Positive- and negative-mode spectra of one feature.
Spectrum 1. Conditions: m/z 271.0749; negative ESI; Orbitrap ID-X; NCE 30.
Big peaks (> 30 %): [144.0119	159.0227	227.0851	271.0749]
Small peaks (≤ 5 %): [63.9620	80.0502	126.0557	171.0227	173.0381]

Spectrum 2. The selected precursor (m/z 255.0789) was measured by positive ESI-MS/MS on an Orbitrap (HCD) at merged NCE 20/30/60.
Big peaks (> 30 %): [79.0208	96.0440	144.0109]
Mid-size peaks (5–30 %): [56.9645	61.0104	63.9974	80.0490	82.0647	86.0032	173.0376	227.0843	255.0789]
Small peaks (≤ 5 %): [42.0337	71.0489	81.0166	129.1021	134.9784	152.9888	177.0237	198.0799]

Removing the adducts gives 272.0822 from 271.0749 as [M-H]-; 272.0822 from 255.0789 as [M+H-H2O]+.
{"formula": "C11H16N2O4S", "fragments": "from the [M-H]- precursor, 227.0851 C10H15N2O2S-, 159.0227 C5H7N2O2S-, 144.0119 C5H6NO2S-", "smiles": "Cn1ccc(S(=O)(=O)N2CCC(C(=O)O)CC2)c1"}
